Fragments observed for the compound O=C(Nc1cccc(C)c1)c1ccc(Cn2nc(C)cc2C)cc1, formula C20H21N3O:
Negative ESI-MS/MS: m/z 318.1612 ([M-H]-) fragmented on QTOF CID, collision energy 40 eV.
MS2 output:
5-30%:
170.085 [C11H10N2-], 185.109 [C12H13N2-], 223.099 [C15H13NO-], 318.161 [C20H20N3O-]
30-100%:
95.062 [C5H7N2-]
Ion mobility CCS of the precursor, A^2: 192.2
